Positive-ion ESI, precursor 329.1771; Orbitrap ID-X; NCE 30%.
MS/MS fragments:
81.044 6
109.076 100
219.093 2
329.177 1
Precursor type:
[M+H]+
Label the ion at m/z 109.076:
C6H9N2+
What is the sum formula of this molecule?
C18H21FN4O
In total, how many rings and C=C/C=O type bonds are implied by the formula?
10
SMILES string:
CCn1nccc1CN1CCC(c2noc3cc(F)ccc23)CC1
